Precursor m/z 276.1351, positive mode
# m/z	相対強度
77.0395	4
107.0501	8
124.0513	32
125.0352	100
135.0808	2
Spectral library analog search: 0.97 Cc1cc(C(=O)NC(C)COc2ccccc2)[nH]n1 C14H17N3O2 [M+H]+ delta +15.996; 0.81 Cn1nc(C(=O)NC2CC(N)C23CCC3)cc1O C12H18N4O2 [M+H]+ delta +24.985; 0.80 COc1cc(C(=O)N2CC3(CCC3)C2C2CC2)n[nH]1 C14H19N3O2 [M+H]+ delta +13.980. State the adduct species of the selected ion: [M+H]+. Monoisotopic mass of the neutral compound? 275.1270. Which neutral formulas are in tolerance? C14H17N3O3 (+3.0 ppm), C8H19F2N3O5 (-5.3 ppm), C9H17F4N3O2 (+7.8 ppm), C14H20ClF2N (+9.4 ppm); 17 CHNOPSFCl formulas within 10 ppm. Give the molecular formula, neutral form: C14H17N3O3. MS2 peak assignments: 125.0352 C5H5N2O2+; 124.0513 C5H6N3O+; 107.0501 C7H7O+; 77.0395 C6H5+. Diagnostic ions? 77.0395 = phenyl. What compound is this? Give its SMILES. c1cccc(OCC(C)NC(=O)c2[nH]nc(C)c2O)c1. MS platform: Bruker timsTOF Pro 2. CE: 40 eV. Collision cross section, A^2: 166.0.
